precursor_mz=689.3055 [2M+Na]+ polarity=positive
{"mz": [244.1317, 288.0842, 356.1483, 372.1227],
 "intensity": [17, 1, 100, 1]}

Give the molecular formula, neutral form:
C18H23NO5
Peak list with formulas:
244.1317 C13H19NNaO2+
Functional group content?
carboxylic acid; amide; methoxy; benzene ring
Suggested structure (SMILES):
COc1cccc(CNC(=O)C2CC2C(=O)O)c1OC1CCCC1
MS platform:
Bruker timsTOF Pro 2
Collision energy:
40 eV
Collision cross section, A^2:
244.4
